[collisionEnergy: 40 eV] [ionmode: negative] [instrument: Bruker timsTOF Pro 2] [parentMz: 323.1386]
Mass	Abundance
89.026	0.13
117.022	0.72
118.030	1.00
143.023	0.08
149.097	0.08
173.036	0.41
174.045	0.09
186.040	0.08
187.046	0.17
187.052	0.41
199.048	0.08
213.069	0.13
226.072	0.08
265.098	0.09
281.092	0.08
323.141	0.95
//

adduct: [M-H]-
formula: C19H20N2O3
smiles: CCc1ccc(C2CCCCN2C(=O)c2ccc(C#N)c(O)c2)o1
